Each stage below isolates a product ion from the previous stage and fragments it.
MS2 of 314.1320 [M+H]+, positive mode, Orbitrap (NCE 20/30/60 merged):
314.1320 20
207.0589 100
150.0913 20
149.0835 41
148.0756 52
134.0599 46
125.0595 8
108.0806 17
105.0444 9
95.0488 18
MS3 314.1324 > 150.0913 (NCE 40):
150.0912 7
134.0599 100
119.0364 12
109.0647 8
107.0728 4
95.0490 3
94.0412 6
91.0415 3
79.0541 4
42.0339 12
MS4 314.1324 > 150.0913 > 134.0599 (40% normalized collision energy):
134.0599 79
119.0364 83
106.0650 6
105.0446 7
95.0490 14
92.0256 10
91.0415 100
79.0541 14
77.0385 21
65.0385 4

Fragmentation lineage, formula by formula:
C17H20N3OS+ -(C8H8N2S)-> C9H12NO+ -(CH4)-> C8H8NO+
{"formula": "C17H19N3OS", "smiles": "c1ccc(C)cc1NC(=S)NN=C(C)c1ccc(OC)cc1"}
